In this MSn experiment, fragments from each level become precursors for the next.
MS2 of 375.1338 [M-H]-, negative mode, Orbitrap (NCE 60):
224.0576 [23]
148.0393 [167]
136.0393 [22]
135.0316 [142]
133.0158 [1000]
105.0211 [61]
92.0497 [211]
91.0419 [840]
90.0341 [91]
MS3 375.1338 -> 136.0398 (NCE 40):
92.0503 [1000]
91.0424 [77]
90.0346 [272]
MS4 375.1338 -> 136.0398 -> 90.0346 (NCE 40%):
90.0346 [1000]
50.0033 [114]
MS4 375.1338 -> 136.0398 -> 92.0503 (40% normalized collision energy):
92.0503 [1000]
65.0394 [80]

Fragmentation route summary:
C22H19N2O4- -(C15H13NO2)-> C7H6NO2- -(CH2O2)-> C6H4N-
C22H19N2O4- -(C15H13NO2)-> C7H6NO2- -(CO2)-> C6H6N-
What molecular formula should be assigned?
C22H20N2O4
Candidate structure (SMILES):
COc1cccc(C=NNc2ccccc2C(=O)O)c1OCc1ccccc1
